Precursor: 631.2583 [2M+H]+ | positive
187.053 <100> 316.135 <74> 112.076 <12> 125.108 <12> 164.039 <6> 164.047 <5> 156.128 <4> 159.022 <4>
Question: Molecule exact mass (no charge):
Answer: 315.1253
Question: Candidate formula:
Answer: C13H21N3O4S
Question: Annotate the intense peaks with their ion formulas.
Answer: 187.053 C7H11N2O2S+; 164.039 C5H10NO3S+; 159.022 C5H7N2O2S+; 125.108 C7H13N2+; 112.076 C6H10NO+
Question: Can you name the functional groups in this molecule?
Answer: carboxylic acid; sulfonamide; piperidine; pyrazole
Question: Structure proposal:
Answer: C1CN(S(=O)(=O)c2c(C)nn(CC)c2C)CCC1C(=O)O
Question: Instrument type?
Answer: Bruker timsTOF Pro 2
Question: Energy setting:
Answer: 60 eV
Question: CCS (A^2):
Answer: 237.8
